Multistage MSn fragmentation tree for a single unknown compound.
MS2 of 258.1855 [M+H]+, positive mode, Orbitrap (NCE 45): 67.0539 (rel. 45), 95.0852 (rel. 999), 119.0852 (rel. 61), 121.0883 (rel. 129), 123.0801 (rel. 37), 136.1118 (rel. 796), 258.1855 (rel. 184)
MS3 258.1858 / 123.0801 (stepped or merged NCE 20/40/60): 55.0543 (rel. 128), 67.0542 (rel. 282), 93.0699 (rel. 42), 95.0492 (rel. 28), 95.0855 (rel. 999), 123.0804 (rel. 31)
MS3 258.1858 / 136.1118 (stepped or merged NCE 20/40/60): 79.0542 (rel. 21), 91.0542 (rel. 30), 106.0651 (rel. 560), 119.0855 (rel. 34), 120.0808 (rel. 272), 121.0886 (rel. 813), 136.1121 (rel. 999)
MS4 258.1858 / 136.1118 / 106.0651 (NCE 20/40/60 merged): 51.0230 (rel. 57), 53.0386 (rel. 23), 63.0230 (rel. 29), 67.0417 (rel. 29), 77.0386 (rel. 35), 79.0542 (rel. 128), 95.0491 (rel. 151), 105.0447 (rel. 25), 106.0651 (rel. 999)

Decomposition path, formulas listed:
C17H24NO+, minus C9H13N gives C8H11O+
C17H24NO+, minus C8H10O gives C9H14N+, minus C2H6 gives C7H8N+
Formula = C17H23NO
Class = Prenol lipids / Monoterpenoids
Smiles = Cc1cc(C)c(NC(=O)C2CC3CCC2C3)c(C)c1
